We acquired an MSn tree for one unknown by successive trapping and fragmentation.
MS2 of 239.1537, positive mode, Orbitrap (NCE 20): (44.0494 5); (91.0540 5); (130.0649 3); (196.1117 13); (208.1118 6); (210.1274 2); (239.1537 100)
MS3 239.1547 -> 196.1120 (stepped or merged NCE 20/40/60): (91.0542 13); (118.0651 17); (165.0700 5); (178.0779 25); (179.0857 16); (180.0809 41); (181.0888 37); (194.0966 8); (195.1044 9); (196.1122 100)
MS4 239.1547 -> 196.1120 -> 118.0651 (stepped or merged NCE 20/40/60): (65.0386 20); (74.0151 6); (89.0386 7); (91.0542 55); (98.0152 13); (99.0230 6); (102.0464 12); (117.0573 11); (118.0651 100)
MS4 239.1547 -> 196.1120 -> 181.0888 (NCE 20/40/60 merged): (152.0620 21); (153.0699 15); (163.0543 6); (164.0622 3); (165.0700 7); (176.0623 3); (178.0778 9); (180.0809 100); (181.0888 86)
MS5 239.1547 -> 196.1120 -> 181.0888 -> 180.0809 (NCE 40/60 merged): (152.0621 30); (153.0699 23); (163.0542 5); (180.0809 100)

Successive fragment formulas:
C16H19N2+ -(C2H5N)-> C14H14N+ -(C6H6)-> C8H8N+
C16H19N2+ -(C2H5N)-> C14H14N+ -(CH3)-> C13H11N+ -(H)-> C13H10N+
Adduct: [M+H]+
Formula: C16H18N2
Smiles: CN1Cc2c(N)cccc2C(c2ccccc2)C1
Name: Nomifensine
